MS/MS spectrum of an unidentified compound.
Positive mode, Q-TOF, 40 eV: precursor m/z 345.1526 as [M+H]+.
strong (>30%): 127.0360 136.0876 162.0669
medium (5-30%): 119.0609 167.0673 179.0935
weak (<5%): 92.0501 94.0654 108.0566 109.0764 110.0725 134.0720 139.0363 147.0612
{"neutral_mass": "344.1449", "precursor_ion": "C18H19F2N4O+", "fragments": "179.0935 C8H11N4O+, 167.0673 C10H9F2+, 162.0669 C8H8N3O+, 139.0363 C8H5F2+, 127.0360 C7H5F2+, 119.0609 C7H7N2+", "formula": "C18H18F2N4O", "rdbe": "11", "groups": "urea; benzene ring; aryl fluoride", "smiles": "O=C(Nc1ccc(C2CC2)nn1)NC1(c2c(F)cccc2F)CCC1", "name": "1-(6-cyclopropylpyridazin-3-yl)-3-[1-(2,6-difluorophenyl)cyclobutyl]urea"}
